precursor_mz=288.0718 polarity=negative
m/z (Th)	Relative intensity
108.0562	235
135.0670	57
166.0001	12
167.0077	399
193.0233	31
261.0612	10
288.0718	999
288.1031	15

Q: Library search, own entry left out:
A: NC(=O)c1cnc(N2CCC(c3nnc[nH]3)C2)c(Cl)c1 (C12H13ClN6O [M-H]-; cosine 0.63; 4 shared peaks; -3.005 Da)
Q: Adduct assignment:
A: [M-H]-
Q: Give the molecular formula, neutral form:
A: C13H12FN5S
Q: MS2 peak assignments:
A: 193.0233 C9H6FN2S-, 167.0077 C7H4FN2S-, 135.0670 C6H7N4-, 108.0562 C5H6N3-
Q: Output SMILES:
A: c1(C)nc(C2CN(c3nc4cccc(F)c4s3)C2)n[nH]1
Q: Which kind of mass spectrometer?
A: Orbitrap ID-X
Q: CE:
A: 20% (normalized)
